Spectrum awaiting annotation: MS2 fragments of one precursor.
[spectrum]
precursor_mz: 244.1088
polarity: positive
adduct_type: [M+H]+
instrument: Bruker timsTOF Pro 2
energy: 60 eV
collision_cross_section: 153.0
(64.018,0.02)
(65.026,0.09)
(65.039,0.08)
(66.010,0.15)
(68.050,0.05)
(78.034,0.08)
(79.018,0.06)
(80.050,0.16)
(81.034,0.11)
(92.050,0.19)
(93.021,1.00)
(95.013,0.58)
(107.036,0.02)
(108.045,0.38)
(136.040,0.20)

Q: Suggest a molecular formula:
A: C13H13N3O2
Q: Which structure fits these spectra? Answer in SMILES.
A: n1cc(C(=O)Nc2ncccc2C)ccc1OC
